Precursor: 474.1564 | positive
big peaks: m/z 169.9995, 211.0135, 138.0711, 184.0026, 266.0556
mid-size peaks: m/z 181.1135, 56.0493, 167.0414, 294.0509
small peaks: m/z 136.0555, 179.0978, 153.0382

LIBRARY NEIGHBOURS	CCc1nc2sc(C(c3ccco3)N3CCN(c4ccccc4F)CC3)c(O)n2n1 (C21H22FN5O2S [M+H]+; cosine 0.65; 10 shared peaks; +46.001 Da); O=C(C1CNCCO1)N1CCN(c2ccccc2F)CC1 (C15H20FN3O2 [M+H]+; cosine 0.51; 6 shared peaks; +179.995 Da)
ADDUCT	[M+H]+
NEUTRAL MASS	473.1497
FORMULA	C23H22F3N5OS
FRAGMENTS	294.0509 C13H10F2N3OS+; 266.0556 C12H10F2N3S+; 181.1135 C10H14FN2+; 138.0711 C8H9FN+; 56.0493 C3H6N+
SMILES	CCc1nc2sc(C(c3ccc(F)c(F)c3)N3CCN(c4ccc(F)cc4)CC3)c(O)n2n1
INSTRUMENT	Orbitrap ID-X
COLLISION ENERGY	60% (normalized)
